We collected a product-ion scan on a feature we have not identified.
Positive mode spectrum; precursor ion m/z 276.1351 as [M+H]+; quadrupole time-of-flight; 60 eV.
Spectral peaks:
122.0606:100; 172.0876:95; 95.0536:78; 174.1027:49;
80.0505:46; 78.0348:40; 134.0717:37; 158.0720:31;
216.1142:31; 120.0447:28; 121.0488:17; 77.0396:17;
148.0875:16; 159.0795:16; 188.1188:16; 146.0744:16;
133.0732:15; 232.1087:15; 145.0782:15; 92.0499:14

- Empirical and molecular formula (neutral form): C14H17N3O3
- Write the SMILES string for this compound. COC(=O)C1CCn2c(nnc2-c2cc(C)oc2C)C1
